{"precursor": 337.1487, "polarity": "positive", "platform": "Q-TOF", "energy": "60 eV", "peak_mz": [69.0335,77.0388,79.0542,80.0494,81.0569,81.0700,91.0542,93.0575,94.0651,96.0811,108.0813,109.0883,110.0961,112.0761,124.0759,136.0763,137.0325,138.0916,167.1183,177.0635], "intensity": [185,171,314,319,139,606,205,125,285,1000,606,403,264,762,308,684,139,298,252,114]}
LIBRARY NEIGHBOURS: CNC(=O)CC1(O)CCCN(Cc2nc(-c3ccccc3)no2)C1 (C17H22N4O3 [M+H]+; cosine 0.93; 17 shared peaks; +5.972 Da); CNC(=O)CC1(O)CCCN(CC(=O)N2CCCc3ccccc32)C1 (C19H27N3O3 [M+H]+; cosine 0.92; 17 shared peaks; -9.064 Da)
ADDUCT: [M+H]+
FORMULA: C13H19F3N4O3
PRECURSOR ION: C13H20F3N4O3+
FRAGMENTS: 112.0761 C6H10NO+; 96.0811 C6H10N+; 81.0700 C6H9+
SMILES: CNC(=O)CC1(O)CCCN(Cc2nc(CC(F)(F)F)no2)C1
